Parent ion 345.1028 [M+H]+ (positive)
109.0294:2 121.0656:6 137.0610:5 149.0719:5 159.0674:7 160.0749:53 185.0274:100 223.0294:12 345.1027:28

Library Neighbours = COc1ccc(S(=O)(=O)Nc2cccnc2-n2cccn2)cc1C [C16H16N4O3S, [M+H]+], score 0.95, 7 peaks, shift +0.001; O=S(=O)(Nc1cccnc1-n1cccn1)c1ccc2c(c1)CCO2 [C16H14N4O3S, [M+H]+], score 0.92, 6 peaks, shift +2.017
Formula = C16H16N4O3S
Precursor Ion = C16H17N4O3S+
Fragments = 185.0274 C8H9O3S+; 159.0674 C8H7N4+; 121.0656 C8H9O+
Smiles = c1(OCC)ccc(S(=O)(=O)Nc2cccnc2-n2cccn2)cc1
Instrument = Bruker timsTOF Pro 2
Collision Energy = 20 eV
Ccs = 175.6
